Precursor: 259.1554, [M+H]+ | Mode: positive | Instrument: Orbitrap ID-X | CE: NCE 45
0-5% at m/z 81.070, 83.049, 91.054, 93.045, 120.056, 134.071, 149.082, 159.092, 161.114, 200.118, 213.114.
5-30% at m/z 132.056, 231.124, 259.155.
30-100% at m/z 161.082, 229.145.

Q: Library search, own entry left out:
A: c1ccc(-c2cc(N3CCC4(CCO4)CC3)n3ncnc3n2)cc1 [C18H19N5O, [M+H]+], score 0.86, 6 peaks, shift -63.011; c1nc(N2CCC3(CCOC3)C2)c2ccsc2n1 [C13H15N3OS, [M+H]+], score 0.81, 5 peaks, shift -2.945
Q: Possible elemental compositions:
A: C14H18N4O (+0.2 ppm), C6H20ClFN8 (-0.9 ppm), C11H19FN4O2 (-4.2 ppm); 4 CHNOPSFCl formulas within 5 ppm
Q: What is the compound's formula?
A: C14H18N4O
Q: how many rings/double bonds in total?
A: 8
Q: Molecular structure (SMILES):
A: c12nc(C)nc(N3CCC4(CCO4)CC3)c1cc[nH]2
